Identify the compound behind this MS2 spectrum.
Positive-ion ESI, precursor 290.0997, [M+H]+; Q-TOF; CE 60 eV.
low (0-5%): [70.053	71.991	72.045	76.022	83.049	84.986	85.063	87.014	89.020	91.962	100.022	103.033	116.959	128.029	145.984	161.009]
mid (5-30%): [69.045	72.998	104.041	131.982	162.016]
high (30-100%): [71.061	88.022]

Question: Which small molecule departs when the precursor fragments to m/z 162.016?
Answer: C7H12O2
Question: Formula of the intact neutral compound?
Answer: C11H19N3O2S2
Question: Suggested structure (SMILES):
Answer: CCCC(Sc1nnc(N(C)C)s1)C(=O)OCC
